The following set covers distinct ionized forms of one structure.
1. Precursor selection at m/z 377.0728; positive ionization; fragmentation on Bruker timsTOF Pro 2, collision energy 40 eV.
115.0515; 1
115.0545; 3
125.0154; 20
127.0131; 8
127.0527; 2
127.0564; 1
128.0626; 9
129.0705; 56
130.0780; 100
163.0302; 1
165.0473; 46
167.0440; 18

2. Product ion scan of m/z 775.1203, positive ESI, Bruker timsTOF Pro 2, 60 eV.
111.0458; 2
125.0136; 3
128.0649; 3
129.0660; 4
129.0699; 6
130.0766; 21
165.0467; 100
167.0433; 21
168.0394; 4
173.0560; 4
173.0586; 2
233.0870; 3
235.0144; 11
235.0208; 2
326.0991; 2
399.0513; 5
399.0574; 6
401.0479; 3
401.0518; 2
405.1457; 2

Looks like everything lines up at 376.0655 from 377.0728 as [M+H]+, 376.0655 from 775.1203 as [2M+Na]+ neutral.
- Which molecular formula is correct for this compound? C18H17ClN2O3S
- Determine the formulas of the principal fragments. from the [M+H]+ precursor, 165.0473 C10H10Cl+; 130.0780 C10H10+; 129.0705 C10H9+; 128.0626 C10H8+; 125.0154 C7H6Cl+
- Give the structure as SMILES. O=S(=O)(Cc1noc2ccccc12)NC(c1ccc(Cl)cc1)C1CC1
